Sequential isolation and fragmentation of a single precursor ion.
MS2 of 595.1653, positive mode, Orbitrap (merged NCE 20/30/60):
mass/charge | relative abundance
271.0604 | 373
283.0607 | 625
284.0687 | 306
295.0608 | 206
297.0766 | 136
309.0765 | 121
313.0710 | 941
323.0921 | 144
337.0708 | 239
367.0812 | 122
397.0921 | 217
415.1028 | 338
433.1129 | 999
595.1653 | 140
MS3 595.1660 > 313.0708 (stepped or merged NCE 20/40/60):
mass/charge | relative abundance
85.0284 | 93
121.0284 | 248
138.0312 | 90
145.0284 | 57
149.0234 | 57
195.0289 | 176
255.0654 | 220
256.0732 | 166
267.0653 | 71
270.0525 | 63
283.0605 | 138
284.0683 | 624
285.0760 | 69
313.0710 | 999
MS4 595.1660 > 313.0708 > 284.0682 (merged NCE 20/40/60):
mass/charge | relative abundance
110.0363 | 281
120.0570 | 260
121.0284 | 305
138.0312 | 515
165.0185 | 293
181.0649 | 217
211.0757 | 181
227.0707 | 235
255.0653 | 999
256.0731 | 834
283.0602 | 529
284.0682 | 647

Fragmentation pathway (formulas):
C27H31O15+ -(C10H18O9)-> C17H13O6+ -(CHO)-> C16H12O5+
{"adduct": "[M+H]+", "formula": "C27H30O15", "np_class": "Shikimates and Phenylpropanoids; Flavonoids", "smiles": "O=c1cc(-c2ccc(O)cc2)oc2c(C3OC(CO)C(O)C(O)C3O)c(O)c(C3OC(CO)C(O)C(O)C3O)c(O)c12", "name": "Vicenin 2"}
